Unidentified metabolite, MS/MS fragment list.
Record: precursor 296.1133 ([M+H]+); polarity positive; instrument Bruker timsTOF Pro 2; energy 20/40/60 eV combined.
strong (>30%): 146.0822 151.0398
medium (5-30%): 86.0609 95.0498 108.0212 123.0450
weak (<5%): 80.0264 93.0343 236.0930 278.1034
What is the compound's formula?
C14H17NO6
Putative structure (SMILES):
COc1ccc(O)c(C(=O)N2CCOCC2CC(=O)O)c1
Give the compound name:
2-[4-(2-hydroxy-5-methoxybenzoyl)morpholin-3-yl]acetic acid
